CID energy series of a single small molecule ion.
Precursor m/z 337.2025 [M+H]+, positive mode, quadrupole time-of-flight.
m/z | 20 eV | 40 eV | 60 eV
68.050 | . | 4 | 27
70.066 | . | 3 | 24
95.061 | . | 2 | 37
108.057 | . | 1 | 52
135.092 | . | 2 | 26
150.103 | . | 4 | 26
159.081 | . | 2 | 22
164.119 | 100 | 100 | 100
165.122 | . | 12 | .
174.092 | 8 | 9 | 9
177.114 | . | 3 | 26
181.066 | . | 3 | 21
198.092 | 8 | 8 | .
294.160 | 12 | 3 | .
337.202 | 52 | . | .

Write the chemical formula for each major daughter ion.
294.160 C18H20N3O+; 177.114 C9H13N4+; 164.119 C9H14N3+; 159.081 C11H11O+; 150.103 C8H12N3+; 108.057 C5H6N3+; 95.061 C5H7N2+; 70.066 C4H8N+
Composition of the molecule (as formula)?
C20H24N4O
SMILES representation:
Cc1c(C(C)NCc2cnc(N3CCCC3)nc2)oc2ccccc12
